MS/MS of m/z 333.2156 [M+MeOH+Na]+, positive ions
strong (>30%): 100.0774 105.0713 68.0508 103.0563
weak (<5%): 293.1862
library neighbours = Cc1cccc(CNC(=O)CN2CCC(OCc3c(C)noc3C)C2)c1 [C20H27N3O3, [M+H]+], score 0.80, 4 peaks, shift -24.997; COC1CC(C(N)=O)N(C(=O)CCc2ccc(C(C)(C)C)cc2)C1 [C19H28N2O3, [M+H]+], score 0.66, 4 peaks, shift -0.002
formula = C16H26N2O2
fragments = 105.0713 C8H9+, 103.0563 C8H7+, 100.0774 C5H10NO+, 68.0508 C4H6N+
rdbe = 5
smiles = CCN(CCO)C(=O)NC(C)Cc1ccc(C)cc1C
instrument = Bruker timsTOF Pro 2
collision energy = 60 eV
